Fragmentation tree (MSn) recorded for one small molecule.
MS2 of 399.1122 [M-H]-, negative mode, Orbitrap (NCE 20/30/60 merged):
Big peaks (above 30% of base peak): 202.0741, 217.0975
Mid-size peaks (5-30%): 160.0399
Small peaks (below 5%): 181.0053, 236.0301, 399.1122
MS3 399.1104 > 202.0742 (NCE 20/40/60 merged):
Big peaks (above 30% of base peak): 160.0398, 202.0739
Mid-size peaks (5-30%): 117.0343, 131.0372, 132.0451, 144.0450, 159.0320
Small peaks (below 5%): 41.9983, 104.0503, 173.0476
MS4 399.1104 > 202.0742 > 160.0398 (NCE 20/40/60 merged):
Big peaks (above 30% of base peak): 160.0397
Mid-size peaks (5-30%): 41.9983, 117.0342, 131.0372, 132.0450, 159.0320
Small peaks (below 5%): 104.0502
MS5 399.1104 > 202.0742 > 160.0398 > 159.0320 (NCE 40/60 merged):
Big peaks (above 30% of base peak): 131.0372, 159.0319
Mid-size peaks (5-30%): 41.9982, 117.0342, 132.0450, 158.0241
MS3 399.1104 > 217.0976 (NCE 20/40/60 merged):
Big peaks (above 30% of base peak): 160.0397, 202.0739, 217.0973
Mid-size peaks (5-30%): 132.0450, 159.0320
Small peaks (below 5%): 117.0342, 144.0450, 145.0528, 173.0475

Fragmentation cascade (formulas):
C21H20ClN2O4- -(C10H10ClO2)-> C11H10N2O2- -(C2H4N)-> C9H6NO2- -(H)-> C9H5NO2-
C21H20ClN2O4- -(C9H7ClO2)-> C12H13N2O2-
{"formula": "C21H21ClN2O4", "smiles": "COc1ccc2c(c1)C1(CCN(C(=O)Cc3ccc(OC)c(Cl)c3)C1)C(=O)N2", "name": "1'-[2-(3-CHLORO-4-METHOXYPHENYL)ACETYL]-5-METHOXY-1,2-DIHYDROSPIRO[INDOLE-3,3'-PYRROLIDIN]-2-ONE"}
